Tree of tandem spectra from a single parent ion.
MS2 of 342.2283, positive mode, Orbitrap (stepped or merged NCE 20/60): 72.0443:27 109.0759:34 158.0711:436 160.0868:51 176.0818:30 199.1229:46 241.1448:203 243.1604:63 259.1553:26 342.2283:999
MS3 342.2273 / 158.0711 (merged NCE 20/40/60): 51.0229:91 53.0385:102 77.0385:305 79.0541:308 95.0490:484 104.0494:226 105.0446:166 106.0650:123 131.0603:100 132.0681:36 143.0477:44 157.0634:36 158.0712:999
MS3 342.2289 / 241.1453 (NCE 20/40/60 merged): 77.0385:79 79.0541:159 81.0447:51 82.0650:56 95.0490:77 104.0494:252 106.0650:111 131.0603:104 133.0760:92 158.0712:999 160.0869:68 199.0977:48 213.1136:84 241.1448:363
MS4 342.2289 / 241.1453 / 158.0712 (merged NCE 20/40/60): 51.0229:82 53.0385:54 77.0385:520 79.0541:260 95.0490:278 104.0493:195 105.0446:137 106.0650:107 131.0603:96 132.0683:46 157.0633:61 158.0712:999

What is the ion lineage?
C19H28N5O+, minus C10H20N2O gives C9H8N3+
C19H28N5O+, minus C5H11NO gives C14H17N4+, minus C5H9N gives C9H8N3+
1. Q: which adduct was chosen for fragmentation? [M+H]+
2. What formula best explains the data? C19H27N5O
3. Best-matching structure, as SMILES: CCN(CC)C(=O)c1nc(N2CCCCC2)c2c(C)cc(C)nc2n1
4. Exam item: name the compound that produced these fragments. N,N-DIETHYL-5,7-DIMETHYL-4-(PIPERIDIN-1-YL)PYRIDO[2,3-D]PYRIMIDINE-2-CARBOXAMIDE
